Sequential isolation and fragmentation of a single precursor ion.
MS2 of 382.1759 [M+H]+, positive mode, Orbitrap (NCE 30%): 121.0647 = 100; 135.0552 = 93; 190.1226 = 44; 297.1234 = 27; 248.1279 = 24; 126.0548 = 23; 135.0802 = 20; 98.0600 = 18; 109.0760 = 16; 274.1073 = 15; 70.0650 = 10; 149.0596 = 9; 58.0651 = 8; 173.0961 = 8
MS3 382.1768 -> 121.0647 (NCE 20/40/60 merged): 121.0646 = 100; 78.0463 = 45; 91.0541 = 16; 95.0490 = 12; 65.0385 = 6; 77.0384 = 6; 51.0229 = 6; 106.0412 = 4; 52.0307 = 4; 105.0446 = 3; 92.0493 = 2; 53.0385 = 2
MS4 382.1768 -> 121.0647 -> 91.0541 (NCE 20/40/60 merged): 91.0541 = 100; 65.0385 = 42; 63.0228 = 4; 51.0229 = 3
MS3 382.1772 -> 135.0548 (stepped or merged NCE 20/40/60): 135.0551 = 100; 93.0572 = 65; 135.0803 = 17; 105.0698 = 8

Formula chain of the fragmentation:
C21H24N3O4+ -(C13H15N3O3)-> C8H9O+ -(CH2O)-> C7H7+
C21H24N3O4+ -(C14H17NO3)-> C7H7N2O+
{"formula": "C21H23N3O4", "smiles": "COc1ccc(C2C(C(=O)NCc3ccncc3)OCC(=O)N2C2CC2)cc1"}
